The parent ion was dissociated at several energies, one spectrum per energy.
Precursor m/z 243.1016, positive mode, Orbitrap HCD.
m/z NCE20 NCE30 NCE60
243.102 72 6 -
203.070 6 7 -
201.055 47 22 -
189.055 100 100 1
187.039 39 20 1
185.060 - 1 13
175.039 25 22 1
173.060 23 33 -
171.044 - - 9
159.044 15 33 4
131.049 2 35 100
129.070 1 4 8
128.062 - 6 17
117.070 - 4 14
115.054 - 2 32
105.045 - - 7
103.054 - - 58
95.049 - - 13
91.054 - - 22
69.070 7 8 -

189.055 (C11H9O3+) dominates at low energy and 131.049 (C9H7O+) at high energy.
ADDUCT	[M+H-H2O]+
FORMULA	C15H16O4
NP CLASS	Shikimates and Phenylpropanoids; Coumarins; Simple coumarins
SMILES	c1cc2ccc(=O)oc2c(CC(O)C(=C)C)c1OC
NAME	Auraptenol
REPORTED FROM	Murraya paniculata, Cnidium monnieri, Murraya exotica
